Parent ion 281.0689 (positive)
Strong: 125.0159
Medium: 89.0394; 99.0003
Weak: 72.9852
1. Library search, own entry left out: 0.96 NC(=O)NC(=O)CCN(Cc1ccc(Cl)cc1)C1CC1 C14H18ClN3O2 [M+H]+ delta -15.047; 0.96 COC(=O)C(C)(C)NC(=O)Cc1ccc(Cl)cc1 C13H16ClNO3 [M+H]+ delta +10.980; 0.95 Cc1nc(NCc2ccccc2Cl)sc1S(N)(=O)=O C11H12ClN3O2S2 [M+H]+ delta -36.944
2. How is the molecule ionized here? [M+H]+
3. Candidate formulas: C13H13ClN2O3 (+0.5 ppm), C14H8F4N2 (-2.6 ppm), C6H15F2N2O6P (-7.0 ppm), C13H13ClF4 (-9.2 ppm); 44 CHNOPSFCl formulas within 10 ppm
4. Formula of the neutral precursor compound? C13H13ClN2O3
5. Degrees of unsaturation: 8
6. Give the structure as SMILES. O=C1NCC2(CN(C(=O)Cc3ccc(Cl)cc3)C2)O1
7. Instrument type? Bruker timsTOF Pro 2
8. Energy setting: 60 eV
9. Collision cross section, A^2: 169.3
